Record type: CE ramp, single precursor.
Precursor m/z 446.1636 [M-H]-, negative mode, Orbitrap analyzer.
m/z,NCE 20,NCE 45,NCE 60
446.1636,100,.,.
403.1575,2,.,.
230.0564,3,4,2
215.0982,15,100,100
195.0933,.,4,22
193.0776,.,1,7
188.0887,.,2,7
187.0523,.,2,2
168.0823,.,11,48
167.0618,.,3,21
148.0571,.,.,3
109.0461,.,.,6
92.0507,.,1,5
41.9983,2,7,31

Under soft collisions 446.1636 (C24H21FN5O3-) leads; under hard collisions 215.0982 (C13H12FN2-) leads.
Fragments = 215.0982 C13H12FN2-; 195.0933 C13H11N2-; 167.0618 C11H7N2-; 41.9983 CNO-
Formula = C24H22FN5O3
Smiles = Cc1ccc(-n2nc(C(=O)Nc3cccc(C4(C)NC(=O)NC4=O)c3)c3c2CCC3)c(F)c1
